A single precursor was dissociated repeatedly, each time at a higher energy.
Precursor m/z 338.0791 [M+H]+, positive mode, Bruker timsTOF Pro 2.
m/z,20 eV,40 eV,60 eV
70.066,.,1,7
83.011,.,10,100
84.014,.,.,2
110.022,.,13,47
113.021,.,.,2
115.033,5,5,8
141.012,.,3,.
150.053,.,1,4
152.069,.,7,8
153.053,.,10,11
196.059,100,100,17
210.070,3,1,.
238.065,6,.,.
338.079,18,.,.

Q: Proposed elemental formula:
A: C12H14F3N3O3S
Q: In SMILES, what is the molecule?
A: CN(C(=O)C1CCCN1C(=O)OCC(F)(F)F)c1nccs1
Q: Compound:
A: 2,2,2-trifluoroethyl 2-[methyl(1,3-thiazol-2-yl)carbamoyl]pyrrolidine-1-carboxylate
